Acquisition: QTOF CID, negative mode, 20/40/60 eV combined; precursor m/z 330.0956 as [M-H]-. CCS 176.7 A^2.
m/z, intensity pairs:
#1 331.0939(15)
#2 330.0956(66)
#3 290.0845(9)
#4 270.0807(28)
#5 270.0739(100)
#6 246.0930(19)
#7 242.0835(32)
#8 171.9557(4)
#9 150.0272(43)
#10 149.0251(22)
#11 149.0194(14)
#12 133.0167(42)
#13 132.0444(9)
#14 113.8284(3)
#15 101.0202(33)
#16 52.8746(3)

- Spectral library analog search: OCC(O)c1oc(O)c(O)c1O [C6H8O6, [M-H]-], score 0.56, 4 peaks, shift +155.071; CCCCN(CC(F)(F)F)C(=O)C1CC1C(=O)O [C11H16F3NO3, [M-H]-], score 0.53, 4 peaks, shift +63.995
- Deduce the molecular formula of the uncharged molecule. C15H16F3NO4
- Deduced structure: Cc1occ(C(F)(F)F)c1C(=O)NC1CC2CC(C(=O)O)CC21
- State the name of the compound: rac-(1R,5R,6S)-6-[2-methyl-4-(trifluoromethyl)furan-3-amido]bicyclo[3.2.0]heptane-3-carboxylic acid
